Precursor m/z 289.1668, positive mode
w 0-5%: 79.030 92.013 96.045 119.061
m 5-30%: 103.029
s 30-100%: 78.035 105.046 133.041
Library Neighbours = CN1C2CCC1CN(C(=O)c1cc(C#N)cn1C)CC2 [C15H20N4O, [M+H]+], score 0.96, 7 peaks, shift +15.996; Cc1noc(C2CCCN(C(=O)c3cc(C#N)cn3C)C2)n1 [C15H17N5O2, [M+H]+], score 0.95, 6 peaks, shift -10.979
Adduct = [M+H]+
Neutral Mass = 288.1586
Formula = C15H20N4O2
Smiles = Cn1cc(C#N)cc1C(=O)N1CCC(N2CCOCC2)C1
Instrument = Bruker timsTOF Pro 2
Collision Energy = 60 eV
Ccs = 170.5
